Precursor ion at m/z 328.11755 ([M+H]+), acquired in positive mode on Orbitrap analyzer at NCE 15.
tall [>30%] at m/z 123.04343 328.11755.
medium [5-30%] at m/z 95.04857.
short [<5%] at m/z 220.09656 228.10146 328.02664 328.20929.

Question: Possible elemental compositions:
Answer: C10H18F5NO5 (-0.7 ppm), C18H17NO5 (-1.2 ppm), C9H19F2N7S2 (-2.7 ppm), C15H18FNO6 (-4.7 ppm); 27 CHNOPSFCl formulas within 5 ppm
Question: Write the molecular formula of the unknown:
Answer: C18H17NO5
Question: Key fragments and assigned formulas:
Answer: 123.04343 C7H7O2+, 95.04857 C6H7O+
Question: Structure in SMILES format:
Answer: COc1ccccc1Oc1ccc(N2CC(C(=O)O)CC2=O)cc1
